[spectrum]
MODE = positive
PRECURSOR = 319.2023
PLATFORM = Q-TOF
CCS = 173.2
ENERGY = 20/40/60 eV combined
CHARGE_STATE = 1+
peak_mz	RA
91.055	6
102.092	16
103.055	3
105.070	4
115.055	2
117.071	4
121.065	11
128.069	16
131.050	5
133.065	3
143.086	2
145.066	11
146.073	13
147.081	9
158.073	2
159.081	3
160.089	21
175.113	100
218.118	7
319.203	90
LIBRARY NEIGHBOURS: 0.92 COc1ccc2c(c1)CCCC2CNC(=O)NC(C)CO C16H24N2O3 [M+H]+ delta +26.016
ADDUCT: [M+H]+
NEUTRAL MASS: 318.1943
FORMULA: C18H26N2O3
FRAGMENTS: 218.118 C13H16NO2+; 175.113 C12H15O+; 160.089 C11H12O+; 147.081 C10H11O+; 146.073 C10H10O+; 145.066 C10H9O+; 121.065 C8H9O+; 102.092 C5H12NO+
SMILES: c1(OC)ccc2c(c1)CCCC2CNC(=O)N(C)C1CCOC1
